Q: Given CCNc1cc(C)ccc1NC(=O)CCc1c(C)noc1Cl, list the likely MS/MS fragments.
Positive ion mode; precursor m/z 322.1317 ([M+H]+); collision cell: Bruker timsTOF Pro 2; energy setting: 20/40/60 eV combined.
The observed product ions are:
[75.995 25] C2H3ClN+
[106.066 12] C7H8N+
[121.077 18]
[122.085 100] C7H10N2+
[130.006 24] C5H5ClNO+
[133.077 9]
[135.094 14]
[145.077 10] C9H9N2+
[146.084 10] C9H10N2+
[151.124 62] C9H15N2+
[159.093 21]
[171.092 14] C11H11N2+
[173.108 18] C11H13N2+
[199.123 18] C13H15N2+
[215.118 17] C13H15N2O+
[268.145 18] C16H18N3O+
[286.155 13] C16H20N3O2+
[304.121 10] C16H19ClN3O+
[322.132 79] C16H21ClN3O2+
Ion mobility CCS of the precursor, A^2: 171.1
